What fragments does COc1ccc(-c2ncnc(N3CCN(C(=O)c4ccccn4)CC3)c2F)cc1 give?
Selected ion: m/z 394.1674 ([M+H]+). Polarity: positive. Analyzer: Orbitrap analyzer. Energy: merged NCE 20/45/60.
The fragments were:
394.167=100.0% 96.044=46.5% 149.071=29.8% 246.104=28.2% 175.087=23.7% 124.039=17.5% 145.076=15.0% 231.081=5.6% 105.045=5.2% 78.034=4.2%
203.086=3.5%
